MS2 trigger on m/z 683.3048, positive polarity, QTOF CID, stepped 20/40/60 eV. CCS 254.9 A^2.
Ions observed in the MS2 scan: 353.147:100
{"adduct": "[2M+Na]+", "neutral_mass": "330.1580", "formula": "C18H22N2O4"}
